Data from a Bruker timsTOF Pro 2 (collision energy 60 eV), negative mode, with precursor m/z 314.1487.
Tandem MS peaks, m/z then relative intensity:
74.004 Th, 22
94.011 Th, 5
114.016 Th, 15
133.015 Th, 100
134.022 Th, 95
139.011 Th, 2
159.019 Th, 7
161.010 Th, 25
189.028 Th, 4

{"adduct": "[M-H]-", "formula": "C15H20F3N3O", "smiles": "O=C(NCC1CCN(C2CC2)CC1)c1c[nH]c(C(F)(F)F)c1"}
